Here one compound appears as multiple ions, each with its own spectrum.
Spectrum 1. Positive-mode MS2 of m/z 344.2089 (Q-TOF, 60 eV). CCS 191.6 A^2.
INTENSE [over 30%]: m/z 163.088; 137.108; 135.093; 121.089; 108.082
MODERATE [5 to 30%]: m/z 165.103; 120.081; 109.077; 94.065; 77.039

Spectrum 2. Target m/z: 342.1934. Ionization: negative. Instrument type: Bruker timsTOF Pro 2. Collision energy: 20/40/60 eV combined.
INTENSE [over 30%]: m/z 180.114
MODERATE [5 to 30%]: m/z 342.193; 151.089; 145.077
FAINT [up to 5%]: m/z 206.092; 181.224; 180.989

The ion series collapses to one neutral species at 343.2016 from 344.2089 as [M+H]+; 343.2007 from 342.1934 as [M-H]-.
FORMULA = C18H25N5O2
FRAGMENTS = from the [M-H]- precursor, 206.092 C10H12N3O2-; 180.114 C9H14N3O-; 151.089 C8H11N2O-; 145.077 C9H9N2-
SMILES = CCc1n[nH]c(=O)c(CNC(=O)NCc2cc(C)nc(C)c2)c1CC
